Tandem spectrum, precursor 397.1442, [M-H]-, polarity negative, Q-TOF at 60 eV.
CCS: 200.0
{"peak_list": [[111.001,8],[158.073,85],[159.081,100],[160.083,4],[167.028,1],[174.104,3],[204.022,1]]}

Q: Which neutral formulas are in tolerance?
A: C21H23ClN4O2 (+1.3 ppm), C19H28ClN2O3P (-2.8 ppm), C17H21F3N6S (+3.6 ppm), C10H25ClF2N6O6 (+5.7 ppm), C17H18F4N6O (+9.2 ppm); 137 CHNOPSFCl formulas within 10 ppm
Q: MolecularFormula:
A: C21H23ClN4O2
Q: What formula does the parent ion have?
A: C21H22ClN4O2-
Q: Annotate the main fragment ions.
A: 174.104 C10H12N3-; 158.073 C9H8N3-; 111.001 C6H4Cl-
Q: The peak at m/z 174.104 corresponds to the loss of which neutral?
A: C11H10ClNO2
Q: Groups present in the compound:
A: amide, aniline nitrogen, nitrile, benzene ring, aryl chloride
Q: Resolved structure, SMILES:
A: Cc1cc(NC(=O)CCCNC(=O)c2ccc(Cl)cc2)c(C#N)cc1N(C)C
